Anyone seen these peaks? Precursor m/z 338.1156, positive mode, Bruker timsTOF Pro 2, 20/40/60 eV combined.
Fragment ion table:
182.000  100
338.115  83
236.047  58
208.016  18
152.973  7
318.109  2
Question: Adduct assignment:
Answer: [M+H]+
Question: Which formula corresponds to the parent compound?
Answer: C13H18F3N3O2S
Question: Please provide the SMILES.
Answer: FC(F)(F)c1nnc(N2CCC(OCC3CCOC3)CC2)s1
Question: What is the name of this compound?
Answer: 4-[(oxolan-3-yl)methoxy]-1-[5-(trifluoromethyl)-1,3,4-thiadiazol-2-yl]piperidine
